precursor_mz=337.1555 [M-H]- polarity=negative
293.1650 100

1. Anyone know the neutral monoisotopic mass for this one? 338.1630
2. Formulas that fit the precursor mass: C20H22N2O3 (-0.8 ppm), C15H22F4N2O2 (+3.1 ppm), C12H27ClN6OS (-8.2 ppm); 45 CHNOPSFCl formulas within 10 ppm
3. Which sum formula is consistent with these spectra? C20H22N2O3
4. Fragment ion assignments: 293.1650 C19H21N2O-
5. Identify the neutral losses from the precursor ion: CO2 (carbon dioxide) to 293.1650
6. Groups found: carboxylic acid; amide; tertiary amine; benzene ring; pyrrolidine
7. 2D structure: O=C(NC(C(=O)O)c1ccccc1)c1cccc(CN2CCCC2)c1
8. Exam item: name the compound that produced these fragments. (2S)-2-phenyl-2-({3-[(pyrrolidin-1-yl)methyl]phenyl}formamido)acetic acid
9. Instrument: Bruker timsTOF Pro 2
10. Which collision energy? 20/40/60 eV combined
11. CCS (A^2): 278.3
